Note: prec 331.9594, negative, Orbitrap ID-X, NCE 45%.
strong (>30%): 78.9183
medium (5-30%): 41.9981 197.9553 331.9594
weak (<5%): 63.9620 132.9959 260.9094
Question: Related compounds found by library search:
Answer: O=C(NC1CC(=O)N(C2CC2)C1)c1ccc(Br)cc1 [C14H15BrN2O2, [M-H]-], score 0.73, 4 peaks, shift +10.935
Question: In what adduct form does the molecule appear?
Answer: [M-H]-
Question: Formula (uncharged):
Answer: C11H12BrNO4S
Question: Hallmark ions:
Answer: 78.9183 = bromide; 41.9981 = cyanate
Question: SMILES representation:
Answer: O=C(NS(=O)(=O)C1CCOC1)c1ccc(Br)cc1
